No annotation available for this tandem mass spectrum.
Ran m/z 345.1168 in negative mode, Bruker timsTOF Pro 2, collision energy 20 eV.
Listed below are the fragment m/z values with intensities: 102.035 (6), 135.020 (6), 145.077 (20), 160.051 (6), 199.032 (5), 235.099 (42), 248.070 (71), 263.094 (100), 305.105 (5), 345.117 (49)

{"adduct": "[M-H]-", "formula": "C17H16F2N4O2", "name": "3-[(3-cyanophenyl)methyl]-1-[2-(2,2-difluoroethoxy)pyridin-3-yl]-3-methylurea", "smiles": "O(CC(F)F)c1ncccc1NC(=O)N(C)Cc1cccc(C#N)c1"}
